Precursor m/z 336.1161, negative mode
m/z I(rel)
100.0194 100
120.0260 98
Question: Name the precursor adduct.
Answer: [M-H]-
Question: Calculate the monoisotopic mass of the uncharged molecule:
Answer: 337.1227
Question: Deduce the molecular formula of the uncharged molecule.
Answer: C19H16FN3O2
Question: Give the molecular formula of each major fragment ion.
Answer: 120.0260 C7H3FN-; 100.0194 C7H2N-
Question: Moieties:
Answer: amide, lactam, nitrile, benzene ring, aryl fluoride
Question: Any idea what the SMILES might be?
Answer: N#Cc1ccc(F)c(C(=O)NC2CCC(=O)NC2c2ccccc2)c1
Question: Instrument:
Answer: Bruker timsTOF Pro 2
Question: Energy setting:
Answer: 40 eV
Question: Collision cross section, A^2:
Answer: 180.9
